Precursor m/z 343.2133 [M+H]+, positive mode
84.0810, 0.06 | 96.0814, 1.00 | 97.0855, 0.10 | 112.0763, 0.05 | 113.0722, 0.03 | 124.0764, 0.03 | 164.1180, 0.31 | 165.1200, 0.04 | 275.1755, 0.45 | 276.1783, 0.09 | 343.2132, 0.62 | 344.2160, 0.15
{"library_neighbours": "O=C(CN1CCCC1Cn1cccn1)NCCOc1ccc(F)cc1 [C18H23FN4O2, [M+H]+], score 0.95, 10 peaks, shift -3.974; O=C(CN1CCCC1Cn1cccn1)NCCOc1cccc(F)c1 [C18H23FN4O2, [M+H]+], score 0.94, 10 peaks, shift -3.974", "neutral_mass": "342.2056", "candidate_formulas": "C19H26N4O2 (+1.3 ppm), C16H32F2O3S (+5.8 ppm), C19H31FO2S (+9.2 ppm); 34 CHNOPSFCl formulas within 10 ppm", "formula": "C19H26N4O2", "fragments": "275.1755 C16H23N2O2+, 164.1180 C9H14N3+, 96.0814 C6H10N+", "rdbe": "9", "smiles": "Cc1cccc(OCCNC(=O)CN2CCCC2Cn2cccn2)c1", "instrument": "Bruker timsTOF Pro 2", "collision_energy": "stepped 20/40/60 eV", "ccs": "183.6"}
